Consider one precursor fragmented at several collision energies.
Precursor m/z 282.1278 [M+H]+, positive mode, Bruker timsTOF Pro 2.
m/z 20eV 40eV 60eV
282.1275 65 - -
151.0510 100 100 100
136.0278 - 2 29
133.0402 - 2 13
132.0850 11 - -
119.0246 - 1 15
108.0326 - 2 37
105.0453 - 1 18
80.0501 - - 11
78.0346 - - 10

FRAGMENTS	151.0510 C7H7N2O2+; 136.0278 C6H4N2O2+; 133.0402 C7H5N2O+; 132.0850 C6H14NS+; 119.0246 C6H3N2O+; 108.0326 C5H4N2O+; 105.0453 C6H5N2+; 80.0501 C5H6N+
FORMULA	C13H19N3O2S
SMILES	Cn1cc(NC(=O)N2CCSC(C)(C)C2)ccc1=O
